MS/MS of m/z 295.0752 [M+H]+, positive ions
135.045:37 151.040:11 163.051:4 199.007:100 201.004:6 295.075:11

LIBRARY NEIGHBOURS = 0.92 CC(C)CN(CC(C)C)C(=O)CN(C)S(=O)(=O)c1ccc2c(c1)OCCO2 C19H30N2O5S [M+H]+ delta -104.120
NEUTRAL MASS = 294.0674
FORMULA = C13H14N2O4S
PRECURSOR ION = C13H15N2O4S+
GROUPS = benzene ring, pyrazole
SMILES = Cc1cc(C)n(S(=O)(=O)c2ccc3c(c2)OCCO3)n1
NAME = 1-(2,3-dihydro-1,4-benzodioxine-6-sulfonyl)-3,5-dimethyl-1H-pyrazole
INSTRUMENT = Bruker timsTOF Pro 2
COLLISION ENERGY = 20 eV
CCS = 160.8
